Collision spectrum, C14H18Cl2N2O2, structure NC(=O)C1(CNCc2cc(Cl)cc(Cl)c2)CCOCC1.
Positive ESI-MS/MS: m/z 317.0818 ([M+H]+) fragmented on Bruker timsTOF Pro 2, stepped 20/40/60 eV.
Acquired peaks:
158.977:999 188.003:451 317.082:147 300.056:99 123.000:67 130.087:43
CCS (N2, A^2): 175.2
